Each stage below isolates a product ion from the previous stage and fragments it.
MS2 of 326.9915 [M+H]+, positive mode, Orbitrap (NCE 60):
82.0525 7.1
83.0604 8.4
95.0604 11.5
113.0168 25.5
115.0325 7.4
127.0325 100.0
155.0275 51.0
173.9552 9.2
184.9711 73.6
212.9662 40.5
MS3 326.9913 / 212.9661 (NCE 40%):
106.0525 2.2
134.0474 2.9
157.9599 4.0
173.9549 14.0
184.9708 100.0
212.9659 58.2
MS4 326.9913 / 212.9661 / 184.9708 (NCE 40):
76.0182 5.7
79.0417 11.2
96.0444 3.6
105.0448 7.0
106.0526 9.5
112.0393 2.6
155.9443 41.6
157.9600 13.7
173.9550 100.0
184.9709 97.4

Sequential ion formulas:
C11H12BrN4OS+, minus C4H6N2S gives C7H6BrN2O+, minus CO gives C6H6BrN2+
{"formula": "C11H11BrN4OS", "smiles": "Cn1ccnc1SCC(=O)Nc1ccc(Br)cn1"}
